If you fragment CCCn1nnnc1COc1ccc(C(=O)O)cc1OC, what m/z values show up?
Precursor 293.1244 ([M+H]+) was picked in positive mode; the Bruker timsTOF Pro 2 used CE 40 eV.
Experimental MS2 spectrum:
| peak_mz | intensity | assignment |
| ---: | ---: | ---: |
| 166.0265 | 999 |  |
| 85.0515 | 468 | C2H5N4+ |
| 181.0500 | 239 | C9H9O4+ |
| 153.0190 | 236 |  |
| 165.0186 | 227 | C8H5O4+ |
| 168.0421 | 207 |  |
| 122.0370 | 185 |  |
| 151.0394 | 126 | C8H7O3+ |
| 153.0548 | 117 | C8H9O3+ |
| 109.0653 | 107 | C7H9O+ |
| 125.0601 | 94 | C7H9O2+ |
| 93.0341 | 94 | C6H5O+ |
| 137.0604 | 81 | C8H9O2+ |
| 94.0419 | 79 | C4H4N3+ |
| 121.0288 | 70 | C7H5O2+ |
| 77.0394 | 68 | C6H5+ |
Ion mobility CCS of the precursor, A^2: 169.0
